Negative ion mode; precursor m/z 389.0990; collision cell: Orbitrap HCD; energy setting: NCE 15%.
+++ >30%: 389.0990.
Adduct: [M+Cl]-
Formula: C16H17F3N4O2
Precursor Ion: C16H17ClF3N4O2-
